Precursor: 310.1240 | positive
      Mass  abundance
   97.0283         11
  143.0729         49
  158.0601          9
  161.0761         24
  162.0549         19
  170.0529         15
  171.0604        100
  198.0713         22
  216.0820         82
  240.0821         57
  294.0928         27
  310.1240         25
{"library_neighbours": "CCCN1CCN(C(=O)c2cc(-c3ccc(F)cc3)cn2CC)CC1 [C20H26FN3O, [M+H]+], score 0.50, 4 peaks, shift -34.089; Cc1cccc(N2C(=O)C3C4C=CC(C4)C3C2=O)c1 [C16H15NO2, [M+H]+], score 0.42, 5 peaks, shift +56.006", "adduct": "[M+H]+", "formula": "C19H16FNO2", "rdbe": "12", "smiles": "CCc1c(O)cc(-c2ccc(F)cc2)n(-c2ccccc2)c1=O", "instrument": "Orbitrap ID-X", "collision_energy": "NCE 60"}
